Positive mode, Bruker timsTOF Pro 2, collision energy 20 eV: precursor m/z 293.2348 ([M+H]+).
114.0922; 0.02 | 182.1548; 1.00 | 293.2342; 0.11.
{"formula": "C16H28N4O", "fragments": "182.1548 C11H20NO+", "groups": "tertiary amine", "smiles": "CCn1c(C)nnc1CN(CC1CCCO1)C1CCCC1"}
